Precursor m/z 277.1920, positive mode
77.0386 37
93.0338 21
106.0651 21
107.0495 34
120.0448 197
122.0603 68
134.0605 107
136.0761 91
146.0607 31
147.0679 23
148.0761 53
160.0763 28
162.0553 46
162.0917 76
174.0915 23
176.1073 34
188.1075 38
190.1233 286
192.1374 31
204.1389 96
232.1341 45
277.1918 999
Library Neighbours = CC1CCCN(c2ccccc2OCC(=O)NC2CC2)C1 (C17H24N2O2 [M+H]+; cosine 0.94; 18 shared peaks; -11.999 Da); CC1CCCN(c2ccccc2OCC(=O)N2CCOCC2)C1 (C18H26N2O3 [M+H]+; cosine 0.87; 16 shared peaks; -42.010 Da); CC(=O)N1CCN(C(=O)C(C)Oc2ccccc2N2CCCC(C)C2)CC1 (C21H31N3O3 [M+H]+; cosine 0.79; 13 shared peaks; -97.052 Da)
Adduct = [M+H]+
Formula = C16H24N2O2
Diagnostic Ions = 77.0386 = phenyl
Groups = amide, aniline nitrogen, benzene ring, piperidine
Smiles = CCNC(=O)COc1ccccc1N1CCCC(C)C1
Instrument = Bruker timsTOF Pro 2
Collision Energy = 20/40/60 eV combined
Ccs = 164.2
